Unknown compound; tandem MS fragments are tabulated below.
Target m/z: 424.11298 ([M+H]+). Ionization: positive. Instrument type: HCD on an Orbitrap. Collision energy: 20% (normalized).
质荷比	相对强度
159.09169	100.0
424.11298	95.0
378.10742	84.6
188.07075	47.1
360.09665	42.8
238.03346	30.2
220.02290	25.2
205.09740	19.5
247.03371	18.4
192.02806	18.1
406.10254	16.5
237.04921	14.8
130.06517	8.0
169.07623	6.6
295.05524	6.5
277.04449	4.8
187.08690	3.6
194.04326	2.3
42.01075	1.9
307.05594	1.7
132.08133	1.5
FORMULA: C22H18FN3O3S
GROUPS: carboxylic acid, amide, benzene ring, indole, thiazole, aryl fluoride
SMILES: O=C(Cc1csc(-c2ccc(F)cc2)n1)NC(Cc1c[nH]c2ccccc12)C(=O)O
